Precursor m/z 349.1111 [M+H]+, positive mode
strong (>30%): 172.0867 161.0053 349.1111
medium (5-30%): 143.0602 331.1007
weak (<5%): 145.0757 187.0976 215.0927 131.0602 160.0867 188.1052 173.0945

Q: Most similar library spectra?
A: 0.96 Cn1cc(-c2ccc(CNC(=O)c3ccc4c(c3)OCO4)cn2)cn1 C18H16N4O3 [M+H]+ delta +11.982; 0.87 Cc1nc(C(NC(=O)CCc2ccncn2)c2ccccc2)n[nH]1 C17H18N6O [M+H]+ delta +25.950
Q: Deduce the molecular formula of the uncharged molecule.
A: C19H16N4OS
Q: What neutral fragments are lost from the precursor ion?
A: H2O (water) to 331.1007
Q: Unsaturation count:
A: 14
Q: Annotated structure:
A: Cn1cc(-c2ccc(CNC(=O)c3cc4ccccc4s3)cn2)cn1
Q: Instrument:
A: Orbitrap ID-X
Q: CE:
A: NCE 45%
